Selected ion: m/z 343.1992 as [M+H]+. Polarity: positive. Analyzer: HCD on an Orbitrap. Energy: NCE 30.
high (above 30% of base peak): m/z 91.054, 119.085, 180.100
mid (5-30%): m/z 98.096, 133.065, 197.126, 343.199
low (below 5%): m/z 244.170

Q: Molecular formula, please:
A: C18H25F3N2O
Q: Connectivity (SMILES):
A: c1cccc(C(CC)C(=O)NCC2CCN(CC(F)(F)F)CC2)c1
